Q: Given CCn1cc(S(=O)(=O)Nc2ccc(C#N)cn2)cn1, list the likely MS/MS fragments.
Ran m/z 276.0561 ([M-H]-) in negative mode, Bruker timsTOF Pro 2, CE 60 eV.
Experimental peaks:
65.0144	3
89.0144	18
91.0301	11
116.0254	100
118.0409	15
CCS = 161.5
